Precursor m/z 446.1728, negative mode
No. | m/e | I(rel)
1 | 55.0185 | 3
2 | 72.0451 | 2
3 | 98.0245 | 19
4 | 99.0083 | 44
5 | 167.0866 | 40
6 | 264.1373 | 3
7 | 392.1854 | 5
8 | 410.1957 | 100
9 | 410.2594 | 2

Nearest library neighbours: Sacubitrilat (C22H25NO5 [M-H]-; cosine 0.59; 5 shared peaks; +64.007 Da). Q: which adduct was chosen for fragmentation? [M+Cl]-. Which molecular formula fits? C24H29NO5. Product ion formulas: 410.1957 C24H28NO5-, 167.0866 C13H11-, 99.0083 C4H3O3-. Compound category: Benzene and substituted derivatives / Biphenyls and derivatives. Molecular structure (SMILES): CCOC(=O)C(C)CC(Cc1ccc(-c2ccccc2)cc1)NC(=O)CCC(=O)O. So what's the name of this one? Sacubitril. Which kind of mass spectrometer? Orbitrap ID-X. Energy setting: merged NCE 15/20/60.
